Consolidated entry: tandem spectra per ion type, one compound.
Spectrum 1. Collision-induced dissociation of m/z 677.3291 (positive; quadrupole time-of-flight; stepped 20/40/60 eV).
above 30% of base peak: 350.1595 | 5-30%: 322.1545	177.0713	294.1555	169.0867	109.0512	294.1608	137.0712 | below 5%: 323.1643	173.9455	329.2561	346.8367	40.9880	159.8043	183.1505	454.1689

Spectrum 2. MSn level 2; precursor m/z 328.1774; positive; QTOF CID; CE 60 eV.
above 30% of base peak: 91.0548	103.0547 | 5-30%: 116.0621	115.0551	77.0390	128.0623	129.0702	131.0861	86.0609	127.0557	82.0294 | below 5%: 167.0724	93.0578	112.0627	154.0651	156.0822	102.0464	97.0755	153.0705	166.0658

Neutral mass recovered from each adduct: 327.1699 from 677.3291 as [2M+Na]+, 327.1701 from 328.1774 as [M+H]+.
{"formula": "C17H21N5O2", "fragments": "from the [2M+Na]+ precursor, 350.1595 C17H21N5NaO2+, 109.0512 C4H5N4+", "smiles": "CN(C)C(=O)Cn1cc(C(=O)NCC2(c3ccccc3)CC2)nn1"}
